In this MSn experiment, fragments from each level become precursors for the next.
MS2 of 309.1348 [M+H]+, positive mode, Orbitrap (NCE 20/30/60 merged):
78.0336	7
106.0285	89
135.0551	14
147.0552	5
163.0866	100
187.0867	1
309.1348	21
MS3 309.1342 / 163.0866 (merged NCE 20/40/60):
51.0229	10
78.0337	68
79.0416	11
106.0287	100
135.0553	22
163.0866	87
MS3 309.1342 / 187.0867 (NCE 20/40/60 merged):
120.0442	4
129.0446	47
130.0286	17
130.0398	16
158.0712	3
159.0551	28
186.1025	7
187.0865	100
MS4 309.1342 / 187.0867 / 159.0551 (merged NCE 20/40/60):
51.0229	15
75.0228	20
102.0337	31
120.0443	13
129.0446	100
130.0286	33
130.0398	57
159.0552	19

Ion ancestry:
C17H17N4O2+, minus C8H6N2O gives C9H11N2O+
C17H17N4O2+, minus C6H6N2O gives C11H11N2O+, minus C2H4 gives C9H7N2O+
1. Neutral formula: C17H16N4O2
2. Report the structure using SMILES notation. O=C(NCCCn1cnc2ccccc2c1=O)c1ccncc1
